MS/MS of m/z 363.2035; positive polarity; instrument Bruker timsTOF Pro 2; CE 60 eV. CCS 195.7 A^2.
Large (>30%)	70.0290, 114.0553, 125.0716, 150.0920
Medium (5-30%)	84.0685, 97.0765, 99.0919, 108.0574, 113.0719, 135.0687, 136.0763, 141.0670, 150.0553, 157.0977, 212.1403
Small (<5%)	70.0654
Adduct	[M+H]+
Neutral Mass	362.1954
Formula	C18H26N4O4
Fragments	150.0920 C9H12NO+, 125.0716 C6H9N2O+, 114.0553 C5H8NO2+, 99.0919 C5H11N2+, 70.0290 C3H4NO+
Groups	amide, methoxy, tertiary amine, urea, benzene ring, piperazine, morpholine
Smiles	COc1cccc(NC(=O)CN2CCN(C(=O)N3CCOCC3)CC2)c1
